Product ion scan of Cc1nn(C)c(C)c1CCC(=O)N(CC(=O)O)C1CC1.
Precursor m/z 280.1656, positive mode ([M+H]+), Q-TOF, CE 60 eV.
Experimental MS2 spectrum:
{"mz_array": [137.108, 123.092, 111.092, 82.066],
 "intensity_array": [6, 100, 2, 8],
 "ion": ["C8H13N2+", "C7H11N2+", "C6H11N2+", "C5H8N+"]}
Ion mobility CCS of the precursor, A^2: 160.2
